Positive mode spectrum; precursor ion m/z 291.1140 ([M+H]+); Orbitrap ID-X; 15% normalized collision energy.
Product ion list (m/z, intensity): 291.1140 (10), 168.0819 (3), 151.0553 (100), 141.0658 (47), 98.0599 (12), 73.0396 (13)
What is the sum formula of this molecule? C15H15FN2O3
Identify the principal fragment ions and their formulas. 151.0553 C9H8FO+; 141.0658 C6H9N2O2+; 73.0396 C2H5N2O+
Please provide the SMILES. O=C(NCc1ccoc1)NC1CCOc2ccc(F)cc21
